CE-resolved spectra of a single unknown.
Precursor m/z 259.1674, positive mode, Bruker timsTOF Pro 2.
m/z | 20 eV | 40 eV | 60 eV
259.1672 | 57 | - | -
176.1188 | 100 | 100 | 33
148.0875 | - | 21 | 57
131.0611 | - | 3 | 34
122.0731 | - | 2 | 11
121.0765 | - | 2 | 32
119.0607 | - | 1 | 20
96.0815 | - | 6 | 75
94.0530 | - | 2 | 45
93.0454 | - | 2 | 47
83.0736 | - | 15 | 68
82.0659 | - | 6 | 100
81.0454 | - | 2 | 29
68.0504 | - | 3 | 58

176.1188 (C10H14N3+) is most intense at low collision energy but is overtaken by 82.0659 (C5H8N+) at high collision energy.
1. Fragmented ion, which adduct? [M+H]+
2. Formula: C13H18N6
3. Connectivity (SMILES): Cc1nc(C2CCCCN2Cc2ncccn2)n[nH]1
